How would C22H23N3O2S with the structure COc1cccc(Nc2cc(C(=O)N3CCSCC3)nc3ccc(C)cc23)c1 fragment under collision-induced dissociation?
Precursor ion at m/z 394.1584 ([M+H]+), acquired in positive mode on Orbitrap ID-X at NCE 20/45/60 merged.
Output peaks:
394.158 = 100; 281.129 = 47; 263.118 = 47; 248.094 = 83; 232.100 = 8; 220.100 = 17; 130.065 = 3
